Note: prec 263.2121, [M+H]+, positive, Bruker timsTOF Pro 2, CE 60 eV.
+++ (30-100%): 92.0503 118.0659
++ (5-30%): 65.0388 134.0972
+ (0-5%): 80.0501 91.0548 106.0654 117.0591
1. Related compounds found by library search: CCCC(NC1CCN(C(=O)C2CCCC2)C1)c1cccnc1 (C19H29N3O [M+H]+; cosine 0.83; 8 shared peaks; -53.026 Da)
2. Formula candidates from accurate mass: C16H26N2O (+1.2 ppm), C13H27FN2O2 (-3.2 ppm), C14H31O2P (-5.1 ppm), C15H31ClO (-5.8 ppm), C9H23FN8 (+7.1 ppm)
3. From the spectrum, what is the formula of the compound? C16H26N2O
4. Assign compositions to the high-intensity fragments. 134.0972 C9H12N+, 118.0659 C8H8N+, 117.0591 C8H7N+, 92.0503 C6H6N+, 65.0388 C5H5+
5. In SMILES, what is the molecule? CCCC(NCC1(O)CCCC1C)c1cccnc1
